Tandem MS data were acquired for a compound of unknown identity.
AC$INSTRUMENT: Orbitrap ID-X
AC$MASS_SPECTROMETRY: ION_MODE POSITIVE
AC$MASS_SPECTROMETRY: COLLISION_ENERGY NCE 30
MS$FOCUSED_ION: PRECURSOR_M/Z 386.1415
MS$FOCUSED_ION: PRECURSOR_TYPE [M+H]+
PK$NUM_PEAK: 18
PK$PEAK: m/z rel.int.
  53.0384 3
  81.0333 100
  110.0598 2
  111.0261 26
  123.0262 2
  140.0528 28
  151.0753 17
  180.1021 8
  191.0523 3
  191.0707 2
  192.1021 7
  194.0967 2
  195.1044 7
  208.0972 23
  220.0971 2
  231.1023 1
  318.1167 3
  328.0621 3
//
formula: C21H23NO4S
groups: amide, methoxy, benzene ring, furan, thiophene
smiles: O(C)c1ccc(CC(=O)N(CCc2cccs2)Cc2ccco2)cc1OC
